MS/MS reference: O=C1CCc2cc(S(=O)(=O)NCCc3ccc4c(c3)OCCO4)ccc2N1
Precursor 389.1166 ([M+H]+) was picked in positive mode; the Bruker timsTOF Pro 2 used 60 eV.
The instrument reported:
91.0548;100% C7H7+|107.0495;15% C7H7O+|117.0579;11% C8H7N+|118.0656;24% C8H8N+|119.0496;21% C8H7O+|120.0572;12% C8H8O+|134.0608;14% C8H8NO+|146.0605;16% C9H8NO+|147.0687;17% C9H9NO+|150.0683;8% C9H10O2+
162.0554;13% C9H8NO2+|163.0759;45% C10H11O2+
